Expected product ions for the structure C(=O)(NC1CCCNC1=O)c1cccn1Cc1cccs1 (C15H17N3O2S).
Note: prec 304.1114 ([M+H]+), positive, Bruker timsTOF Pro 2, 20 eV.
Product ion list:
97.011 247 | 141.067 72 |
164.053 80 | 190.033 999 |
304.112 39
Collision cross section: 167.2
